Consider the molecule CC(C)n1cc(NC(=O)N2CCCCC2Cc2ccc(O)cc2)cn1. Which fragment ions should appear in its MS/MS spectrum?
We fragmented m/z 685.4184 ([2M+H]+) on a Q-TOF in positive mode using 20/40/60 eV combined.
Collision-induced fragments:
- dominant [> 30 %]: 343.2137 [C19H27N4O2+]
- intermediate [5–30 %]: 152.0825 [C7H10N3O+] 192.1389 [C12H18NO+]
- minor [≤ 5 %]: 110.0355 [C4H4N3O+] 218.1181 [C13H16NO2+] 301.1663 [C16H21N4O2+]
CCS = 254.9
